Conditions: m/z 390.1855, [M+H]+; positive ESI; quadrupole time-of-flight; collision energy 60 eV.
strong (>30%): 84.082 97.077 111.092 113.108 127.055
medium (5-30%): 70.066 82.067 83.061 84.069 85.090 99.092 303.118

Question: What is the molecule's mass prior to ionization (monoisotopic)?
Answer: 389.1773
Question: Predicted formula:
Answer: C20H27N3O3S
Question: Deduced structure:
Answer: C1CN(S(=O)(=O)c2ccc3ccccc3c2)CCN1C(C)C(=O)NC(C)C
